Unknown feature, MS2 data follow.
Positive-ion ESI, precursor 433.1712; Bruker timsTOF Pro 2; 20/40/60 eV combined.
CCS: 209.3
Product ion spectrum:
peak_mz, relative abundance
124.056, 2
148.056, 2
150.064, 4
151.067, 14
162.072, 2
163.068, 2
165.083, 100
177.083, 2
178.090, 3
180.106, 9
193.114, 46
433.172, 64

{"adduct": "[M+H]+", "formula": "C21H25FN4O3S", "smiles": "CC1Cc2cc(S(N)(=O)=O)ccc2N1C(=O)CN1CCCN(C)c2ccc(F)cc21"}
